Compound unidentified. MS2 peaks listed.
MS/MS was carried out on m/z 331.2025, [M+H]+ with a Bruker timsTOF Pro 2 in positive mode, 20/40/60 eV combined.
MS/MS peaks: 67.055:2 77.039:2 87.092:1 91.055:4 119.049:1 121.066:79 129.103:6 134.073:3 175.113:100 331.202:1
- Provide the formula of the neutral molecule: C19H26N2O3
- Top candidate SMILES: COc1ccc(C2(C(=O)N3CCN(C(C)=O)CC3)CCCC2)cc1
